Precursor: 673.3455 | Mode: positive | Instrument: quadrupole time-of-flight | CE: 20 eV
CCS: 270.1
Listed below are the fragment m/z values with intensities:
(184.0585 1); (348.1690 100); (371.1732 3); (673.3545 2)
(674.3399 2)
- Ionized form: [2M+Na]+
- what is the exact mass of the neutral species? 325.1790
- Neutral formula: C19H23N3O2
- Assign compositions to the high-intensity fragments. 348.1690 C19H23N3NaO2+
